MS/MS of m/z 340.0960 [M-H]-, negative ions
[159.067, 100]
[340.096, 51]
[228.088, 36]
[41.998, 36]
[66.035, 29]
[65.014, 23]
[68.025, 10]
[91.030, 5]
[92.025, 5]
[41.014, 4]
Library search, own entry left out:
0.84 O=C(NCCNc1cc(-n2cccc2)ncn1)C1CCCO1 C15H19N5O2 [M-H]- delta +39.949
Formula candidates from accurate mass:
C15H12FN7O2 (-1.1 ppm), C8H17F5N5O2P (-2.1 ppm), C17H16ClN5O (-3.1 ppm), C11H21Cl2N5O3 (+3.3 ppm); 41 CHNOPSFCl formulas within 5 ppm
What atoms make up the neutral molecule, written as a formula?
C17H16ClN5O
Major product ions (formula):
228.088 C11H10N5O-, 159.067 C8H7N4-, 41.998 CNO-
m/z 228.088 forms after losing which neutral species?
C6H5Cl
Notes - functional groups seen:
amide, benzene ring, pyrimidine, aryl chloride
Can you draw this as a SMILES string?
O=C(NCCNc1cc(-n2cccc2)ncn1)c1ccccc1Cl
Instrument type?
Orbitrap ID-X, MSn scans merged into one pseudo-MS2
Collision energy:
NCE 20/30/40/60 merged
